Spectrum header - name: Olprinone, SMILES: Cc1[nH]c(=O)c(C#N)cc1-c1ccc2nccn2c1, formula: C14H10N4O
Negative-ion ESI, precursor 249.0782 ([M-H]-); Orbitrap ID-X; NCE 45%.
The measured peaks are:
ion 41.9983: 0.29 <CNO->
ion 65.9983: 0.27
ion 156.0328: 0.18
ion 169.0405: 0.24
ion 206.0718: 0.44 <C13H8N3->
ion 208.0510: 0.22 <C12H6N3O->
ion 247.0616: 0.31
ion 249.0772: 1.00 <C14H9N4O->
